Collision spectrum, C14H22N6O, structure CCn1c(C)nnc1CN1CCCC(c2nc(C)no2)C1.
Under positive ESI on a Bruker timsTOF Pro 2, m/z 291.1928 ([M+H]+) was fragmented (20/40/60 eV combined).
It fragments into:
291.194, 28 C14H23N6O+;
180.114, 100 C9H14N3O+;
137.072, 6 C7H9N2O+;
124.076, 8 C7H10NO+;
112.088, 2 C5H10N3+;
96.081, 5 C6H10N+;
83.025, 3 C3H3N2O+;
69.046, 7 C3H5N2+
